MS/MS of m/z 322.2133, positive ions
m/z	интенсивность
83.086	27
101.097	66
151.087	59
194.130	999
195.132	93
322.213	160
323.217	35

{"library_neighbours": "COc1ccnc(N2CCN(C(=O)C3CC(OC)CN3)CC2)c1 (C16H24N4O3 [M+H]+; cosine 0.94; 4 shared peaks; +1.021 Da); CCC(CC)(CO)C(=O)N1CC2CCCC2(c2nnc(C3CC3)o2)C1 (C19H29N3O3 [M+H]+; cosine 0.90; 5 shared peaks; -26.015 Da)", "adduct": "[M+H]+", "formula": "C17H27N3O3", "groups": "amide; alcohol; methoxy; pyridine; piperazine", "smiles": "CCC(CC)(CO)C(=O)N1CCN(c2ccc(OC)cn2)CC1", "instrument": "Bruker timsTOF Pro 2", "collision_energy": "20 eV", "ccs": "173.3"}
